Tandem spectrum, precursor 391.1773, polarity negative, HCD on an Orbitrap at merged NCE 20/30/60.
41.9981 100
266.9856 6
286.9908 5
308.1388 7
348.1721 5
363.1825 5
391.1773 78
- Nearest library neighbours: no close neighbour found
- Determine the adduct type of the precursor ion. [M-H]-
- Neutral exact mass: 392.1848
- Formula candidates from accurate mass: C22H24N4O3 (-0.7 ppm), C14H26ClFN8O2 (-1.4 ppm), C16H29ClN4O5 (+4.9 ppm); 46 CHNOPSFCl formulas within 5 ppm
- What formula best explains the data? C22H24N4O3
- Major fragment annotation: 363.1825 C21H23N4O2-; 348.1721 C21H22N3O2-; 41.9981 CNO-
- Inferred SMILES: c1(N2CCNC2=O)cccc(C(=O)N(C)Cc2ccc(C(=O)NC3CC3)cc2)c1
